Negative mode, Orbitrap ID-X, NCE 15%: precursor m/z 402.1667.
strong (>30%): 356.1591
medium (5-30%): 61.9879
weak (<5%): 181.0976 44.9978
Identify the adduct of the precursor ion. [M+HCOO]-. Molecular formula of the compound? C19H23N3O4. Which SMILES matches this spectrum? CC(=O)N1c2ccccc2C2(O)CC3C(=O)NC(CC(C)C)C(=O)N3C12. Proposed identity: Protubonine A.
